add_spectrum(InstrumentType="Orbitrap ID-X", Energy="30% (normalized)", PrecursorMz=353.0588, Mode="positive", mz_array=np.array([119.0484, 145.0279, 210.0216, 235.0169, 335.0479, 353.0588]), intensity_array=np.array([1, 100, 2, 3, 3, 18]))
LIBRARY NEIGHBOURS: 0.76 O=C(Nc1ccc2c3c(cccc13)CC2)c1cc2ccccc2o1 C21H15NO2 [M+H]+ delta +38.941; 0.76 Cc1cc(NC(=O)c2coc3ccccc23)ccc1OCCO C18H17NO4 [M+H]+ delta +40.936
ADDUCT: [M+H]+
FORMULA: C18H12N2O4S
PRECURSOR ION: C18H13N2O4S+
SMILES: COC(=O)c1ccc2nc(NC(=O)c3cc4ccccc4o3)sc2c1
